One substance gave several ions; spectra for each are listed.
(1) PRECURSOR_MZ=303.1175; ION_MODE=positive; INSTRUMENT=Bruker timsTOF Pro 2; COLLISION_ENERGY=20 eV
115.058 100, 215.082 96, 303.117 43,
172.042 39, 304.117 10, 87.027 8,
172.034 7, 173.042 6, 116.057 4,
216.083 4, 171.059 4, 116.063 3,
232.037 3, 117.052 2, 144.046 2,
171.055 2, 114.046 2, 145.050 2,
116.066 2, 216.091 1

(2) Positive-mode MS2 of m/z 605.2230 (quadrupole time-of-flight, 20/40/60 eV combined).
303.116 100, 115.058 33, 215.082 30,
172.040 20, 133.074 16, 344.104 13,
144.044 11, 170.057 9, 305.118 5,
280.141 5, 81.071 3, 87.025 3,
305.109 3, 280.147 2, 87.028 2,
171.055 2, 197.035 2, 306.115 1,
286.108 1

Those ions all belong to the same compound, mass 302.1102 from 303.1175 as [M+H]+; 302.1079 from 605.2230 as [2M+H]+.
FORMULA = C16H18N2O2S
FRAGMENTS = from the [M+H]+ precursor, 215.082 C12H11N2O2+, 115.058 C6H11S+, 87.027 C4H7S+
SMILES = c1(=O)[nH]c(C(=O)N2CCSC2CCC)cc2ccccc12
NAME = 3-(2-propyl-1,3-thiazolidine-3-carbonyl)-1,2-dihydroisoquinolin-1-one
